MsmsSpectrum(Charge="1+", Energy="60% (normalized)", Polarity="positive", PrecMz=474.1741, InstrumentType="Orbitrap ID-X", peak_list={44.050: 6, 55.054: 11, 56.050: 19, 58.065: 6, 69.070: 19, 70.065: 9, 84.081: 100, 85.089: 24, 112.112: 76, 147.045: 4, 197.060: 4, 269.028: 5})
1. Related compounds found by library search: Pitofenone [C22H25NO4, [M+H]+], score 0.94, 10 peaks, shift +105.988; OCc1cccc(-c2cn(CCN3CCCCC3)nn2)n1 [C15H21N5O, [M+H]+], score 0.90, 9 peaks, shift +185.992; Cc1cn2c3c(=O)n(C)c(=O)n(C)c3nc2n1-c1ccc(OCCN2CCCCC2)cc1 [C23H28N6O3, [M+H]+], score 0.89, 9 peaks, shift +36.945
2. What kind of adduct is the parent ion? [M+H]+
3. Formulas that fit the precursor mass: C21H33ClN3O3PS (-0.1 ppm), C28H27NO4S (+1.6 ppm), C19H31Cl2F6NO (-3.9 ppm), C21H27F3N3O4P (-4.9 ppm); 130 CHNOPSFCl formulas within 5 ppm
4. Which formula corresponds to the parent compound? C28H27NO4S
5. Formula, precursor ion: C28H28NO4S+
6. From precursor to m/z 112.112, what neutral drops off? C21H14O4S
7. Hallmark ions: 84.081 = tetrahydropyridinium (piperidine type)
8. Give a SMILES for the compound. O=C(c1ccc(OCCN2CCCCC2)cc1)c1c(-c2ccc(O)cc2)sc2cc(O)ccc12
9. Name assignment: raloxifene
